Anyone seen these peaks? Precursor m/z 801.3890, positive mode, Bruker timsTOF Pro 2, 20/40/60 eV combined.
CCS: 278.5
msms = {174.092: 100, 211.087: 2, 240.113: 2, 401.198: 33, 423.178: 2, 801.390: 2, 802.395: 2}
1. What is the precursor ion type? [2M+H]+
2. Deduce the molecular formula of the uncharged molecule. C24H24N4O2
3. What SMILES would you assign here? c1ccccc1-n1nc(C2CC2)cc1C(=O)NCc1ccc(N2CCCC2=O)cc1
